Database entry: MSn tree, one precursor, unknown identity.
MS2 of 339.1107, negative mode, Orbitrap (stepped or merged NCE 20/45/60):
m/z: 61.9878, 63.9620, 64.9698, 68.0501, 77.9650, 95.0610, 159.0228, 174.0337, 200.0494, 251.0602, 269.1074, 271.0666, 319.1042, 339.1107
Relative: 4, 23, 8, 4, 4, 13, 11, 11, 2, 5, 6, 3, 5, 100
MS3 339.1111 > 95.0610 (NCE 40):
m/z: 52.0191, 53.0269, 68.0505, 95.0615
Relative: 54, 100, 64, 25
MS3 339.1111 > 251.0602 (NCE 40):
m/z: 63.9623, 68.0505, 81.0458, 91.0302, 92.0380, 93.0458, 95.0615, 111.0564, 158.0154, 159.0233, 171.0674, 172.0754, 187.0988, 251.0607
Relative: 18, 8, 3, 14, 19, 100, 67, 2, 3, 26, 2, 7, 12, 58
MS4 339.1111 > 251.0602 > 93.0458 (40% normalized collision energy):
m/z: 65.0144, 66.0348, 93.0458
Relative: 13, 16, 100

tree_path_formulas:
C12H18F3N4O2S- -(C7H11F3N2O2S)-> C5H7N2-
1. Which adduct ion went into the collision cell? [M-H]-
2. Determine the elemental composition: C12H19F3N4O2S
3. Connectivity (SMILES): N1(CC(F)(F)F)CCC(NS(=O)(=O)c2c(C)cnn2C)CC1
